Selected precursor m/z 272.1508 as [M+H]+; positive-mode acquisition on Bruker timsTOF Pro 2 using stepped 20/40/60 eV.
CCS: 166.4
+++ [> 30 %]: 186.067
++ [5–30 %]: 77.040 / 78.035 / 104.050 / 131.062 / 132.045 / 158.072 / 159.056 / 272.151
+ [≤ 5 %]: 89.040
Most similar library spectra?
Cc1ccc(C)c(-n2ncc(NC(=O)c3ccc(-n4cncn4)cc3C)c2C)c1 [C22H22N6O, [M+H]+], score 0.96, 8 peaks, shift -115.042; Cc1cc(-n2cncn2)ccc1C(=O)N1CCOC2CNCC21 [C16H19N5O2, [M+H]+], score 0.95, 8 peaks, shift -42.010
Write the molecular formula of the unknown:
C14H17N5O
Predicted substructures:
amide, secondary amine, benzene ring, piperazine
Structure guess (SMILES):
Cc1cc(-n2cncn2)ccc1C(=O)N1CCNCC1
